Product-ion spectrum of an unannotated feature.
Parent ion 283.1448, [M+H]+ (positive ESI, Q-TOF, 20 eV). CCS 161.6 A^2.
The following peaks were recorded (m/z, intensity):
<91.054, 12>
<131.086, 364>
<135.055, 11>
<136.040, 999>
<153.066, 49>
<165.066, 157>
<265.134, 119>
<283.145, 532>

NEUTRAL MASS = 282.1368
PRECURSOR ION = C17H19N2O2+
FRAGMENTS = 165.066 C8H9N2O2+, 136.040 C7H6NO2+, 131.086 C10H11+
FORMULA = C17H18N2O2
RDBE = 10
GROUPS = amide, benzene ring, pyridine
NAME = 1-methyl-2-oxo-N-{[(1S,2S)-2-phenylcyclopropyl]methyl}-1,2-dihydropyridine-3-carboxamide
SMILES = Cn1cccc(C(=O)NCC2CC2c2ccccc2)c1=O
